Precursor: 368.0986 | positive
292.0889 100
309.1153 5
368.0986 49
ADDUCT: [M+H]+
NEUTRAL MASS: 367.0903
CANDIDATE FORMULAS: C15H15F2N5O2S (-0.4 ppm), C18H14FN5OS (+2.8 ppm), C13H20F2N3O3PS (-4.9 ppm); 56 CHNOPSFCl formulas within 5 ppm
FORMULA: C18H14FN5OS
PRECURSOR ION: C18H15FN5OS+
RDBE: 14
CLASS: Benzenoids > Benzene and substituted derivatives > Anilides
SMILES: CC1(c2cc(NC(=O)c3ccc(C#N)cn3)ccc2F)C=CSC(N)=N1
NAME: Atabecestat
INSTRUMENT: Orbitrap ID-X
COLLISION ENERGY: NCE 20
